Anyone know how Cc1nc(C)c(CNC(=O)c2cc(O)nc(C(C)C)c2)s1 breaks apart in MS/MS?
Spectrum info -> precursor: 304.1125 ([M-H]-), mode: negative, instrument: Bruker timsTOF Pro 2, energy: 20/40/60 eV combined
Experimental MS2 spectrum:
70.997; 3 | 94.030; 6 | 108.045; 2 | 108.082; 2 | 135.068; 2 | 136.077; 23 |
179.082; 99 | 304.113; 100
CCS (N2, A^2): 186.9
